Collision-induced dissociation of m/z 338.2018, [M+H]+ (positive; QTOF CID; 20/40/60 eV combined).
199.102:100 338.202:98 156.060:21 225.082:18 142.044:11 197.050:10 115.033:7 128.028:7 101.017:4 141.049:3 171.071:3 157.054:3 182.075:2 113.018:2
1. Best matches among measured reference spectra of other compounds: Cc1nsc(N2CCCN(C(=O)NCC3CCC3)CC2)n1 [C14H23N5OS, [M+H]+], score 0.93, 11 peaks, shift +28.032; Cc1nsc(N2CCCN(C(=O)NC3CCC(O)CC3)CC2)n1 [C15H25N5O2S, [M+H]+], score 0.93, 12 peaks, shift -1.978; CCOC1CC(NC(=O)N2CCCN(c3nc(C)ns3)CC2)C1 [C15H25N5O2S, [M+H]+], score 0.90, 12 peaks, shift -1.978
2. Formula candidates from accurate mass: C13H28FN5O2S (-0.7 ppm), C17H33Cl2NO (+1.8 ppm), C16H27N5OS (+2.6 ppm), C15H32ClN3OS (-2.8 ppm), C15H29ClFN3O2 (+3.8 ppm); 23 CHNOPSFCl formulas within 10 ppm
3. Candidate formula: C16H27N5OS
4. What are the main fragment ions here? 225.082 C9H13N4OS+; 199.102 C8H15N4S+; 197.050 C7H9N4OS+; 156.060 C6H10N3S+; 142.044 C5H8N3S+
5. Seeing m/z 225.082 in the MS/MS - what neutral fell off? C7H15N
6. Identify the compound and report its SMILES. Cc1nsc(N2CCCN(C(=O)NCC3(C)CCCC3)CC2)n1
7. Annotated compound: 4-(3-methyl-1,2,4-thiadiazol-5-yl)-N-[(1-methylcyclopentyl)methyl]-1,4-diazepane-1-carboxamide
